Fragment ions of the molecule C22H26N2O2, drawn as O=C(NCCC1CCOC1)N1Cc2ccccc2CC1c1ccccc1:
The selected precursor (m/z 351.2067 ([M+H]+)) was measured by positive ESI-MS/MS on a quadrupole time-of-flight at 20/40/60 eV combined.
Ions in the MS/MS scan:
strong (>30%): 115.0545 178.0781 193.1015
medium (5-30%): 91.0547 210.1281 236.1074 351.2073
weak (<5%): 105.0339 116.1074 165.0702 191.0859
CCS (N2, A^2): 183.3
